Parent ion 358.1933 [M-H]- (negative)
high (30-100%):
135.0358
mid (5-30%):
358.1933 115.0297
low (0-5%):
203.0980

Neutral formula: C20H26FN3O2. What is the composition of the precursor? C20H25FN3O2-. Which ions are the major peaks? 203.0980 C12H12FN2-, 135.0358 C7H4FN2-, 115.0297 C7H3N2-. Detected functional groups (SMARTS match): amide; methoxy; aniline nitrogen; nitrile; benzene ring; piperidine; aryl fluoride. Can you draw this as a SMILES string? COC1CCCC1CNC(=O)C1CCN(c2ccc(C#N)cc2F)CC1. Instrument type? Orbitrap ID-X. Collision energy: NCE 20/30/60 merged.
